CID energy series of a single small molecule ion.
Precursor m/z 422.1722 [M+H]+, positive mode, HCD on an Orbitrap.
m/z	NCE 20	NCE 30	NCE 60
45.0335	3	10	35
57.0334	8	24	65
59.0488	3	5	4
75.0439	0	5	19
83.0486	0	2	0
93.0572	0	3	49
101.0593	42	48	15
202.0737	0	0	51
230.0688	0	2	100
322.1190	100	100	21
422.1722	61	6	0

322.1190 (C18H16N3O3+) dominates at low energy and 230.0688 (C12H10N2O3+) at high energy.
1. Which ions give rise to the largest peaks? 322.1190 C18H16N3O3+, 230.0688 C12H10N2O3+, 202.0737 C11H10N2O2+, 101.0593 C5H9O2+, 93.0572 C6H7N+, 75.0439 C3H7O2+, 57.0334 C3H5O+, 45.0335 C2H5O+
2. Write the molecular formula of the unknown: C23H23N3O5
3. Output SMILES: C1(COc2cc3n(c(=O)n2)CCc2cc(OCc4ccccn4)ccc2-3)COCCO1
4. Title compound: GPR84 antagonist 8
